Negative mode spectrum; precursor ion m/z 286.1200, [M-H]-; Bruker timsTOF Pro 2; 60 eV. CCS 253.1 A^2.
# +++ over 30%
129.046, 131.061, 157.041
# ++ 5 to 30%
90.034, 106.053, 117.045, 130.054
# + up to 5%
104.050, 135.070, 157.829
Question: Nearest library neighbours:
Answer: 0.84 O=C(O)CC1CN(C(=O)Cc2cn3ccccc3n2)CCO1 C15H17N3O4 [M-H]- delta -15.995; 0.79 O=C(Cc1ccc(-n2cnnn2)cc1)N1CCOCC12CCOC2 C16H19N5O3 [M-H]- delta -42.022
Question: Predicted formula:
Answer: C15H17N3O3
Question: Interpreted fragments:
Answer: 157.041 C9H5N2O-, 131.061 C8H7N2-, 130.054 C8H6N2-, 129.046 C8H5N2-, 117.045 C7H5N2-
Question: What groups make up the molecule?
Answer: carboxylic acid; amide; pyridine; piperidine; imidazole
Question: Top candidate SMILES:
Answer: Cc1cccc2nc(C(=O)N3CCCCC3C(=O)O)cn12
